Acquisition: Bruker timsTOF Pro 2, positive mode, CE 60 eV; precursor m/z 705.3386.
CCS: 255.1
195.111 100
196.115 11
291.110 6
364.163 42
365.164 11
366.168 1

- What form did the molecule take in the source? [2M+Na]+
- Based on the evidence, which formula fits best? C19H23N3O3
- Propose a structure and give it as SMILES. CNC(=O)CC1(O)CCCN(C(=O)c2ccc(-c3ccccc3)[nH]2)C1
